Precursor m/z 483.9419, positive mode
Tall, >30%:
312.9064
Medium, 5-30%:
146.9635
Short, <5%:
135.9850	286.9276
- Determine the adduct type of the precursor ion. [M+H]+
- Determine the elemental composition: C18H11Cl2N3O3S3
- Connectivity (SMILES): CS(=O)(=O)c1ccc(NC(=O)c2cc(C#N)c(Sc3c(Cl)cncc3Cl)s2)cc1
- Instrument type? Orbitrap ID-X
- Collision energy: NCE 45%
